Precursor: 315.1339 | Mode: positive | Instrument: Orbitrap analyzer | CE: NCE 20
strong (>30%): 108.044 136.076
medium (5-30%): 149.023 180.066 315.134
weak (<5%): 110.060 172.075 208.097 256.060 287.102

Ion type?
[M+H]+
What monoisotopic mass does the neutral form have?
314.1267
Fragmentation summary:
180.066 C9H10NO3+; 149.023 C8H5O3+; 136.076 C8H10NO+; 108.044 C6H6NO+
What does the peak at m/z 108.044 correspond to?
C6H6NO+
Neutral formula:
C17H18N2O4
Name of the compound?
N-[(2-ETHOXYPYRIDIN-3-YL)METHYL]-N-METHYL-2H-1,3-BENZODIOXOLE-5-CARBOXAMIDE
SMILES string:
CCOc1ncccc1CN(C)C(=O)c1ccc2c(c1)OCO2
